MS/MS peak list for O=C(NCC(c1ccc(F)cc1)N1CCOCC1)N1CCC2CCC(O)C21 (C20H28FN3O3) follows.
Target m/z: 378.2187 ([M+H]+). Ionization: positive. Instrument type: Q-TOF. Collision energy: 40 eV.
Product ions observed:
Mz=81.0700, intensity=2, ion=C6H9+
Mz=82.0651, intensity=3, ion=C5H8N+
Mz=91.0543, intensity=2, ion=C7H7+
Mz=93.0700, intensity=7, ion=C7H9+
Mz=107.0496, intensity=2, ion=C7H7O+
Mz=108.0809, intensity=5, ion=C7H10N+
Mz=109.0651, intensity=8, ion=C7H9O+
Mz=110.0970, intensity=6, ion=C7H12N+
Mz=111.0443, intensity=3, ion=C6H7O2+
Mz=126.0919, intensity=53, ion=C7H12NO+
Mz=136.0761, intensity=22, ion=C8H10NO+
Mz=154.0870, intensity=100
Mz=164.0510, intensity=3, ion=C9H7FNO+
Mz=273.1398, intensity=8, ion=C16H18FN2O+
Mz=291.1507, intensity=10, ion=C16H20FN2O2+
